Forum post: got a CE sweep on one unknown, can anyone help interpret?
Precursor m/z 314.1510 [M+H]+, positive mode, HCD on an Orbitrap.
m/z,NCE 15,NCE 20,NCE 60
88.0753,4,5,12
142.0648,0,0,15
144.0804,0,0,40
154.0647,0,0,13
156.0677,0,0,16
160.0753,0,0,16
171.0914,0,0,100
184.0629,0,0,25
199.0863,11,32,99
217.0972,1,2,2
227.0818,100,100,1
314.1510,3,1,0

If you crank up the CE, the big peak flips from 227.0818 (C13H11N2O2+) to 171.0914 (C11H11N2+).
- Annotate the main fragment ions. 227.0818 C13H11N2O2+, 199.0863 C12H11N2O+, 184.0629 C11H8N2O+, 171.0914 C11H11N2+, 156.0677 C10H8N2+, 88.0753 C4H10NO+
- Best-fit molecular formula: C17H19N3O3
- Resolved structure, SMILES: Cc1ccccc1-c1ccc(=O)n(CC(=O)N2CCOCC2)n1
